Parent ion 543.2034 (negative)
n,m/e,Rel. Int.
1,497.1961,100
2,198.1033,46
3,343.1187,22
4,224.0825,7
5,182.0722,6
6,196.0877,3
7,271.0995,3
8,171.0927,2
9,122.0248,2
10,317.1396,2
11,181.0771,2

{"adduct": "[M+HCOO]-", "formula": "C32H26N4O2", "precursor_ion": "C33H27N4O4-", "smiles": "Cc1nc2c([nH]1)CCN(C(=O)c1ccc(NC(=O)c3ccccc3-c3ccccc3)cc1)c1ccccc1-2", "name": "Conivaptan", "instrument": "Orbitrap ID-X", "collision_energy": "merged NCE 15/20/60"}
